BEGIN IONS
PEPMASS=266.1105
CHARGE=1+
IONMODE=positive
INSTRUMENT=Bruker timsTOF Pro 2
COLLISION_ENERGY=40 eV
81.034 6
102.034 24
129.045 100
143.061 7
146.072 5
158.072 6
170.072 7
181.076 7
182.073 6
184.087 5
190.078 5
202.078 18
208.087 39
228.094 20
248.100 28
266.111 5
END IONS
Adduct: [M+H]+
Formula: C13H13F2N3O
Smiles: OCC1CC(F)(F)CN1c1cnc2ccccc2n1
Name: [4,4-difluoro-1-(quinoxalin-2-yl)pyrrolidin-2-yl]methanol
